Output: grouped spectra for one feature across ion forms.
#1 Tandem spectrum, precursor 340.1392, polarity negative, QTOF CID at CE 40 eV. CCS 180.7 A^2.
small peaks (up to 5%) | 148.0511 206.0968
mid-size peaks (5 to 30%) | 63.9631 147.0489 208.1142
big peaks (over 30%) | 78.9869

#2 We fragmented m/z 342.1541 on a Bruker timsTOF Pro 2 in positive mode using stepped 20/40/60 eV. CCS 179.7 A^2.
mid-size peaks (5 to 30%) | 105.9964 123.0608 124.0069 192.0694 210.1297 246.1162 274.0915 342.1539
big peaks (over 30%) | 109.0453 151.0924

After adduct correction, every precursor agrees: 341.1465 from 340.1392 as [M-H]-; 341.1468 from 342.1541 as [M+H]+.
Formula	C17H24FNO3S
Fragments	from the [M+H]+ precursor, 210.1297 C12H17FNO+; 192.0694 C7H14NO3S+; 151.0924 C10H12F+; 124.0069 C2H6NO3S+; 109.0453 C7H6F+
Smiles	CC(C)(CNC(=O)CS(=O)(=O)C1CCCC1)c1ccc(F)cc1
